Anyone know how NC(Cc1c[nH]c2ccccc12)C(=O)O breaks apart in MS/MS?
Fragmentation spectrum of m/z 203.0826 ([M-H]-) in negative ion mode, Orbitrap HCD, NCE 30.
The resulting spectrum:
M/Z = 72.0087,74.0243,116.0501,129.0578,130.0661,142.0658,159.0924,186.0554,203.0819
Intensity = 16,61,100,2,3,29,8,3,11
